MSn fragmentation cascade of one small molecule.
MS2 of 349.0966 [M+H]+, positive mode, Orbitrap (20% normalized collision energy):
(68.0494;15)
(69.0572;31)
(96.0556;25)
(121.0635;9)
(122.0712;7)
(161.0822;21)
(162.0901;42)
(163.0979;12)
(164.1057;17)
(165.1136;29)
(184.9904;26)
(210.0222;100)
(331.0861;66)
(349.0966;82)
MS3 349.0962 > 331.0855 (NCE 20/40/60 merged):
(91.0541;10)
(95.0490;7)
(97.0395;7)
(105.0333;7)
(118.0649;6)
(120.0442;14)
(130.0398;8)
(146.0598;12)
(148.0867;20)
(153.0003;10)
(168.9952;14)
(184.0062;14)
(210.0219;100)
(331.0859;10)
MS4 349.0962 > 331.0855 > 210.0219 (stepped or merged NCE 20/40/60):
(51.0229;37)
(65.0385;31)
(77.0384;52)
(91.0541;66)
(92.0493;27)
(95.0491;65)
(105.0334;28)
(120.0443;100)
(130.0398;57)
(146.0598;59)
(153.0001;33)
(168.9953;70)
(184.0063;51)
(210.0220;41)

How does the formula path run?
C15H17N4O4S+ -(H2O)-> C15H15N4O3S+ -(C6H7N3)-> C9H8NO3S+
Q: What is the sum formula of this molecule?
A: C15H16N4O4S
Q: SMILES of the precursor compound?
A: O=C(O)c1ccccc1S(=O)(=O)N1CCN(c2cnccn2)CC1
